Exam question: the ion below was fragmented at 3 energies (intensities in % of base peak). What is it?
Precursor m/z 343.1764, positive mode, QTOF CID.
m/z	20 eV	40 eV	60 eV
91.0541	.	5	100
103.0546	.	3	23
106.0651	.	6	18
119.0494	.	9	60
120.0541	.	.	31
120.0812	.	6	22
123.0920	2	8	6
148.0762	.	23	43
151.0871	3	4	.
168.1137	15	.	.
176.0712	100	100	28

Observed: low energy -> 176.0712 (C10H10NO2+) base peak; high energy -> 91.0541 (C7H7+) base peak.
Adduct	[M+H]+
Fragments	176.0712 C10H10NO2+, 168.1137 C8H14N3O+, 148.0762 C9H10NO+, 120.0812 C8H10N+, 120.0541 C6H6N3+, 119.0494 C8H7O+, 106.0651 C7H8N+, 103.0546 C8H7+
Formula	C18H22N4O3
Smiles	C(C(=O)NC(C)c1ccc2c(c1)NC(=O)CO2)c1ccn(C(C)C)n1
